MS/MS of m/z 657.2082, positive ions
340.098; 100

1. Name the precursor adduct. [2M+Na]+
2. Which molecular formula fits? C15H13F2N5O
3. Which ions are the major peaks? 340.098 C15H13F2N5NaO+
4. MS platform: Bruker timsTOF Pro 2
5. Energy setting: 20/40/60 eV combined
6. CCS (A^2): 229.6
